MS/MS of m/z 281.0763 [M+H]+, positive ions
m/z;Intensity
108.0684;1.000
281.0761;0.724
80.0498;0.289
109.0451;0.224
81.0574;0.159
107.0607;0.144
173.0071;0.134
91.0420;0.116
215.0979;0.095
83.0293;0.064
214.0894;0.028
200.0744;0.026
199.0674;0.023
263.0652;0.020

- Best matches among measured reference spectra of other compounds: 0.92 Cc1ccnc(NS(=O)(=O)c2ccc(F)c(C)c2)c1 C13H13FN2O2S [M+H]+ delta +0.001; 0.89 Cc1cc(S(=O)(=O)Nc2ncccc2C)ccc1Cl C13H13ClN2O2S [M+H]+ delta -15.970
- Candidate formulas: C14H17O2PS (+1.2 ppm), C13H13FN2O2S (+3.0 ppm), C10H11F3N2O4 (+6.9 ppm), C8H13F5N2OS (+7.7 ppm), C7H13ClF4N4O (-8.5 ppm); 44 CHNOPSFCl formulas within 10 ppm
- Molecular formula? C13H13FN2O2S
- Assign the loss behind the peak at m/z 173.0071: C6H8N2
- Anything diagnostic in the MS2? 109.0451 = fluorobenzyl
- Functional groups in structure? sulfonamide, benzene ring, pyridine, aryl fluoride
- Output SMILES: Cc1cc(S(=O)(=O)Nc2ncccc2C)ccc1F
- MS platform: Bruker timsTOF Pro 2
- Collision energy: 20/40/60 eV combined
- CCS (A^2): 160.4
